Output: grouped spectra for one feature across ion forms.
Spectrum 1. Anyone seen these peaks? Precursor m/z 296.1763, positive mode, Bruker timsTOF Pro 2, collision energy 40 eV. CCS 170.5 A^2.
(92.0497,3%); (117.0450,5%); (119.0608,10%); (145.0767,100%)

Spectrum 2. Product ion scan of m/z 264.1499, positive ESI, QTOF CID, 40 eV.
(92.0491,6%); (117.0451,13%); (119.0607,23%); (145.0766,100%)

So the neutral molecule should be 295.1690 from 296.1763 as [M+H]+; 295.1688 from 264.1499 as [M+H-CH3OH]+.
Formula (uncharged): C18H21N3O
Main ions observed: from the [M+H-CH3OH]+ precursor, 145.0766 C9H9N2+; 119.0607 C7H7N2+; 117.0451 C7H5N2+; 92.0491 C6H6N+
SMILES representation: COC(C)c1cccc(NCc2cn3c(C)cccc3n2)c1
